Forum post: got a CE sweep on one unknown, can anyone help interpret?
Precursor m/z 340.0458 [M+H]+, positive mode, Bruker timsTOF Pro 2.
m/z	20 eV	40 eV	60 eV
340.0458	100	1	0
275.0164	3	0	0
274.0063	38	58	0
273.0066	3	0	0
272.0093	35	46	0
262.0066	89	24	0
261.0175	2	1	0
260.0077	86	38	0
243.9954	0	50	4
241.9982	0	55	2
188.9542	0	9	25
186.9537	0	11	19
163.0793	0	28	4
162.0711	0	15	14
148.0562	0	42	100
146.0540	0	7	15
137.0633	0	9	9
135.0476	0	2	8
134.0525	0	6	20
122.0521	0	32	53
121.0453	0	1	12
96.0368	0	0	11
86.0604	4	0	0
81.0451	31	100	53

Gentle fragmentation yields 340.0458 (C14H16BrFN3O+) as the main ion, while stronger fragmentation makes 148.0562 (C9H7FN+) the main ion.
formula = C14H15BrFN3O
smiles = Fc1ccc(C2CN(Cc3ncc[nH]3)CCO2)cc1Br
name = 2-(3-bromo-4-fluorophenyl)-4-[(1H-imidazol-2-yl)methyl]morpholine
